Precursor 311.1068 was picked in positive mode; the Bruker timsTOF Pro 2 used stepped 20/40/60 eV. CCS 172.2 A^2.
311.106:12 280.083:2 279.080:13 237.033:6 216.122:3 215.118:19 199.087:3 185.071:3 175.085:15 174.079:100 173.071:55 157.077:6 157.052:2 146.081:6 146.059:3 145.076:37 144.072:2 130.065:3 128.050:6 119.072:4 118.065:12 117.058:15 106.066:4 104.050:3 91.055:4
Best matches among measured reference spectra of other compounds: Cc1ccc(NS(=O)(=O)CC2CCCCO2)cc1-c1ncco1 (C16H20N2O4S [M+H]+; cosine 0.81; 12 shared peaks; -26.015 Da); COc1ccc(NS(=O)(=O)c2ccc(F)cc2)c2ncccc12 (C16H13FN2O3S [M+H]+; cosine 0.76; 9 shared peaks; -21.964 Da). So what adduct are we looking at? [M+H]+. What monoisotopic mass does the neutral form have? 310.0987. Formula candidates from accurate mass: C13H16FN4O2P (+0.1 ppm), C22H14O2 (+0.5 ppm), C14H24ClFS2 (+1.0 ppm), C14H18N2O4S (+2.6 ppm), C16H16F2O4 (-6.9 ppm); 56 CHNOPSFCl formulas within 10 ppm. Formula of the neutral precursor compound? C14H18N2O4S. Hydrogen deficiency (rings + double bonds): 7. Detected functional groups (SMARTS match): methoxy, aniline nitrogen, sulfonamide, benzene ring. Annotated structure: COC(C)CS(=O)(=O)Nc1cccc(-c2ncco2)c1C. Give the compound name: 2-methoxy-N-[2-methyl-3-(1,3-oxazol-2-yl)phenyl]propane-1-sulfonamide.
